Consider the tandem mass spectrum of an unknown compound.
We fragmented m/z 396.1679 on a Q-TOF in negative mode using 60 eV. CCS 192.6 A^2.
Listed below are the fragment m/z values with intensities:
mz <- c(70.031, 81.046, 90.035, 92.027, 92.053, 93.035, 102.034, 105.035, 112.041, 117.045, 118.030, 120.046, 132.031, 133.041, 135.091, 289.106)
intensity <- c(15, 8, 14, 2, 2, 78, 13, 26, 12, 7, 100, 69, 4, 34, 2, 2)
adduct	[M-H]-
formula	C20H23N5O4
smiles	Cn1nccc1C1C(C(=O)NCc2ccccc2[N+](=O)[O-])CCC(=O)N1C1CC1
